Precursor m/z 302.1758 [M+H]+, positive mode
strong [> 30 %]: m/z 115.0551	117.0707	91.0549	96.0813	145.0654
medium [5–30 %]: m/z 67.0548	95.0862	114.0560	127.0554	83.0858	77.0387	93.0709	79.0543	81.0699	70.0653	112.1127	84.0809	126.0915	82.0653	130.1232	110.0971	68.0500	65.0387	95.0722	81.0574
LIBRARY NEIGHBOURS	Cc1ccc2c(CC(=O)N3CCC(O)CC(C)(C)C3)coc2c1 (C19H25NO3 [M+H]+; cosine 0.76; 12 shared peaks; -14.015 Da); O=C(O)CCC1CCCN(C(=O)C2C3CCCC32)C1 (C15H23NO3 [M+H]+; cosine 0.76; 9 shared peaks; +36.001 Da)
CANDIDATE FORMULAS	C15H24FNO4 (-1.4 ppm), C10H25ClFN5O2 (+1.5 ppm), C18H23NO3 (+2.4 ppm), C11H20FN7O2 (+7.5 ppm); 17 CHNOPSFCl formulas within 10 ppm
FORMULA	C18H23NO3
DIAGNOSTIC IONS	77.0387 = phenyl
RDBE	8
SMILES	CC(C(=O)N1CCC(C)(CO)CC1)c1cc2ccccc2o1
INSTRUMENT	Bruker timsTOF Pro 2
COLLISION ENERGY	60 eV
CCS	174.7
